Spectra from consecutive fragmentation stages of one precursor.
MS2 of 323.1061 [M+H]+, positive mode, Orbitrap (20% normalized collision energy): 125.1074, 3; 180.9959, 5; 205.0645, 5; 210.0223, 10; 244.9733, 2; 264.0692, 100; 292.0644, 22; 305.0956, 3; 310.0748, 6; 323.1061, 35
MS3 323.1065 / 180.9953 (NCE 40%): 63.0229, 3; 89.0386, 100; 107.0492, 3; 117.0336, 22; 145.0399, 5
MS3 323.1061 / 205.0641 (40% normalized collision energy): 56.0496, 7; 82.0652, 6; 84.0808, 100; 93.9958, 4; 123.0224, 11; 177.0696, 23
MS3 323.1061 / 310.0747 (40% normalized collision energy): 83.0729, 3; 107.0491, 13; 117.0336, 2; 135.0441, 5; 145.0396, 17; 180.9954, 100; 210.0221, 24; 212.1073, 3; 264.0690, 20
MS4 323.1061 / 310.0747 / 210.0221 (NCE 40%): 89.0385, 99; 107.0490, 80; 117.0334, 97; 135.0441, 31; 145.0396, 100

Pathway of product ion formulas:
C15H19N2O4S+, minus C7H14N2O gives C8H5O3S+
C15H19N2O4S+, minus C8H6O gives C7H13N2O3S+
{"formula": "C15H18N2O4S", "smiles": "N(C)C(=O)C1CCCN(S(=O)(=O)c2cccc3ccoc23)C1"}
